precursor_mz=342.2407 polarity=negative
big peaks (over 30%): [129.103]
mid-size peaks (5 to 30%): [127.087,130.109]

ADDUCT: [M+HCOO]-
CANDIDATE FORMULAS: C16H31N3O2 (+2.9 ppm), C9H28FN9O (+8.1 ppm), C11H29F2N7 (-9.3 ppm)
FORMULA: C16H31N3O2
FRAGMENTS: 129.103 C6H13N2O-, 127.087 C6H11N2O-
SMILES: CC(C)(C)C(NC(=O)NCC1CCCCCCC1)C(N)=O
INSTRUMENT: Bruker timsTOF Pro 2
COLLISION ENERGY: 60 eV
CCS: 189.0
